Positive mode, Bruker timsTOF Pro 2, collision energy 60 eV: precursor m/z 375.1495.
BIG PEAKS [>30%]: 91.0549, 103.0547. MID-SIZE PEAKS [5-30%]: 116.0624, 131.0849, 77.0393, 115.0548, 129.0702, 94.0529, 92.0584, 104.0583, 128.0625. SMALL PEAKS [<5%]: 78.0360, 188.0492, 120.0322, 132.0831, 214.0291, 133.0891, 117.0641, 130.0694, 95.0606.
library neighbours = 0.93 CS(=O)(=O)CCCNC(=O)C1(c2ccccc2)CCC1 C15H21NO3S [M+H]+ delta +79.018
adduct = [M+H]+
neutral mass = 374.1413
formula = C18H22N4O3S
fragments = 131.0849 C10H11+; 116.0624 C9H8+; 103.0547 C8H7+; 91.0549 C7H7+; 77.0393 C6H5+
diagnostic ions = 77.0393 = phenyl
rdbe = 10
name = 3-methyl-1-[5-(methylsulfamoyl)pyridin-2-yl]-3-[(1-phenylcyclopropyl)methyl]urea
smiles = CNS(=O)(=O)c1ccc(NC(=O)N(C)CC2(c3ccccc3)CC2)nc1
